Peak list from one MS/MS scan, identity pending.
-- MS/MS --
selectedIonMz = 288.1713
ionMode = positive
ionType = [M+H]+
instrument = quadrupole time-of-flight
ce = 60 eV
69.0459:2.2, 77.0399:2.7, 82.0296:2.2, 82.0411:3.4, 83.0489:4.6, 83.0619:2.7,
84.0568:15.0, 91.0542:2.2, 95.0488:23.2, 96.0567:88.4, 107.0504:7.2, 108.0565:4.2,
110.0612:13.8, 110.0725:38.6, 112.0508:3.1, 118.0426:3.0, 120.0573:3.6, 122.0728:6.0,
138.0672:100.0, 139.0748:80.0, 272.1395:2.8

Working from [M+H]+: M = 288.1713 - 1.0073 = 287.1640 Da.
14 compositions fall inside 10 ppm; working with C16H21N3O2 (+2.3 ppm; RDBE 8).
Assigned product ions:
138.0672 C6H8N3O+, loss of C10H14O
122.0728 C6H8N3+, loss of C10H14O2
120.0573 C6H6N3+, loss of C10H16O2
110.0725 C5H8N3+, loss of C11H14O2
108.0565 C5H6N3+, loss of C11H16O2
107.0504 C7H7O+, loss of C9H15N3O
96.0567 C4H6N3+, loss of C12H16O2
95.0488 C6H7O+, loss of C10H15N3O
84.0568 C3H6N3+, loss of C13H16O2
Correct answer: CC(C)(C)c1ccc(OCc2nnc3n2CCOC3)cc1 with formula C16H21N3O2
